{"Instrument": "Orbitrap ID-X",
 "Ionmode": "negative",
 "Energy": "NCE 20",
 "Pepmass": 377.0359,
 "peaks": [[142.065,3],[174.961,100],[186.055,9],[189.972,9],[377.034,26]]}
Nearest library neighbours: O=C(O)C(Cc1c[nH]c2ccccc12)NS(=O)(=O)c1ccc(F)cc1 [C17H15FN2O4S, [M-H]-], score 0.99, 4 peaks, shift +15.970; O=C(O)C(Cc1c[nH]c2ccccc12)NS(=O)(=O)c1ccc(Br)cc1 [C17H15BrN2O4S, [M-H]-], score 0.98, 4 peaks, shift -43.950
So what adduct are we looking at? [M-H]-
What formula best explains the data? C17H15ClN2O4S
Structural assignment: O=C(O)C(Cc1c[nH]c2ccccc12)NS(=O)(=O)c1ccc(Cl)cc1
